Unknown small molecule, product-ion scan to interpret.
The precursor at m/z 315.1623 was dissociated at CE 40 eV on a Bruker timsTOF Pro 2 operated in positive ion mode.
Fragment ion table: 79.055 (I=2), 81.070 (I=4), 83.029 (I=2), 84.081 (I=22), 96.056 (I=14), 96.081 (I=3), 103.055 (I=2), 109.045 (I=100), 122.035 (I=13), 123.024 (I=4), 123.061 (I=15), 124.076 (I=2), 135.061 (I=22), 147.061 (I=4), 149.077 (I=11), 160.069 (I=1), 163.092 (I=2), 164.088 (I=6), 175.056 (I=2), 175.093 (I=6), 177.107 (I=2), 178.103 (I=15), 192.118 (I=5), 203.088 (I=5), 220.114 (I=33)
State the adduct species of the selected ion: [M+H]+. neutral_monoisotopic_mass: 314.1543. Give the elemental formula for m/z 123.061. C8H8F+. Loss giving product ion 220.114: C4H5N3. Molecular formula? C17H19FN4O. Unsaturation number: 10. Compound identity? 2-[(4-fluorophenyl)methyl]-2-methyl-N-(pyridazin-4-yl)pyrrolidine-1-carboxamide. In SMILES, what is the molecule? CC1(Cc2ccc(F)cc2)CCCN1C(=O)Nc1ccnnc1.
